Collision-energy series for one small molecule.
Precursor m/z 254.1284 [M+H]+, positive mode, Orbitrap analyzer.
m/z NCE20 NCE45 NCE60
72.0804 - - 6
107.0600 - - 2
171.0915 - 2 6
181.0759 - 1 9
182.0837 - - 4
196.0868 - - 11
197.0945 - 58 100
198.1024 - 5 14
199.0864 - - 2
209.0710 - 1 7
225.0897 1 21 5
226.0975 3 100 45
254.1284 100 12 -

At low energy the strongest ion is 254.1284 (C15H16N3O+), but at high energy 197.0945 (C12H11N3+) outgrows it.
Molecular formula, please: C15H15N3O
What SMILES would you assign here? CCOc1ccc2nc3cc(N)ccc3c(N)c2c1
Name: Ethacridine
